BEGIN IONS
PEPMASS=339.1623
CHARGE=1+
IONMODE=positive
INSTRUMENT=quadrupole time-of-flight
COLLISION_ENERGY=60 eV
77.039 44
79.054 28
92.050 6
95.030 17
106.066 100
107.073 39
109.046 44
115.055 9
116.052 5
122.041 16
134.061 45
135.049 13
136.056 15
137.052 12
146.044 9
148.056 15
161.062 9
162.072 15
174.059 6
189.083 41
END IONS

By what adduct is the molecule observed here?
[M+H]+
Formula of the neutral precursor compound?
C19H19FN4O
Q: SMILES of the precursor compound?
Cc1ccc(CC(=O)NCCc2ccn(-c3ccc(F)cc3)n2)cn1
